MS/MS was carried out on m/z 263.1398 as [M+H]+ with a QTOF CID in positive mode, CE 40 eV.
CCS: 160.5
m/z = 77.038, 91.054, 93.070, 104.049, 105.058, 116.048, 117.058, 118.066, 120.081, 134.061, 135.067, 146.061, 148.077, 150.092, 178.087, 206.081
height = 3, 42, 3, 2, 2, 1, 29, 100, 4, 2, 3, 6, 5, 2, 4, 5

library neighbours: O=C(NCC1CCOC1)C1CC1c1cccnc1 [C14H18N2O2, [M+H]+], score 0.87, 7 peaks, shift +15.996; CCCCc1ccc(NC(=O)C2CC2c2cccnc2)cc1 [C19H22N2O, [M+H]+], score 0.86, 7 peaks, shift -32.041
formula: C14H18N2O3
rdbe: 7
smiles: C1CC1NC(=O)c1ccc(C)c(NCC(=O)OC)c1
name: methyl 2-{[5-(cyclopropylcarbamoyl)-2-methylphenyl]amino}acetate
